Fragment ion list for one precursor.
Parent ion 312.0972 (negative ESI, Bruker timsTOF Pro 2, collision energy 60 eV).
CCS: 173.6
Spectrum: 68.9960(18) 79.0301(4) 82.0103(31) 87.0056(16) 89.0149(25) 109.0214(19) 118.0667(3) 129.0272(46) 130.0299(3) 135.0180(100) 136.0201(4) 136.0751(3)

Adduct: [M-H]-
Formula: C14H14F3N3O2
Smiles: O=C(Cn1ccc(C(F)(F)F)n1)Nc1ccc(CCO)cc1
